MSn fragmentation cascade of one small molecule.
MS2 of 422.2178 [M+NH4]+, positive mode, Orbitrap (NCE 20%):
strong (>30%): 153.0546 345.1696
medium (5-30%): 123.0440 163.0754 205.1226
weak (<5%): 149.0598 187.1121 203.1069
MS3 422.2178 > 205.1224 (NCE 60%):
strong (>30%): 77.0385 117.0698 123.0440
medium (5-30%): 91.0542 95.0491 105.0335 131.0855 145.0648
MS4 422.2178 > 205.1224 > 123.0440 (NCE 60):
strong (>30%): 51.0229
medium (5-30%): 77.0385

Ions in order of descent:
C22H32NO7+ -(C9H15NO5)-> C13H17O2+ -(C6H10)-> C7H7O2+
Question: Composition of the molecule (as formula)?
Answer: C22H28O7
Question: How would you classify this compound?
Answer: Phenylpropanoids and polyketides > Diarylheptanoids > Linear diarylheptanoids
Question: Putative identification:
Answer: [1-(3,4-dihydroxy-5-methoxyphenyl)-7-(3,4-dihydroxyphenyl)heptan-3-yl] acetate
Question: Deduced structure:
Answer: Oc1ccc(CCCCC(CCc2cc(O)c(O)c(OC)c2)OC(C)=O)cc1O
